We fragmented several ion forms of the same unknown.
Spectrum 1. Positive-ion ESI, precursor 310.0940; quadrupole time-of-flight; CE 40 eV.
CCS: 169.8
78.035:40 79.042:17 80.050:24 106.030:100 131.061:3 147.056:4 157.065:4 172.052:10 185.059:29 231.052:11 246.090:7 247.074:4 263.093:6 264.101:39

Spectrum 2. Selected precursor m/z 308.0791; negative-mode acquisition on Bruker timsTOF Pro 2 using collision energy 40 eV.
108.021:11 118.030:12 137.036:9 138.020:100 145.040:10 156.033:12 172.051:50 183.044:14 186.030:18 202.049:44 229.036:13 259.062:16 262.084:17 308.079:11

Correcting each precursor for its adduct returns 309.0867 from 310.0940 as [M+H]+, 309.0864 from 308.0791 as [M-H]-.
{"formula": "C15H11N5O3", "fragments": "from the [M-H]- precursor, 262.084 C15H10N4O-, 229.036 C10H5N4O3-, 186.030 C9H4N3O2-, 172.051 C9H6N3O-, 108.021 C4H2N3O-", "smiles": "O=C(Nc1ccnn1-c1ccc([N+](=O)[O-])cc1)c1cccnc1", "name": "N-[1-(4-nitrophenyl)-1H-pyrazol-5-yl]pyridine-3-carboxamide"}
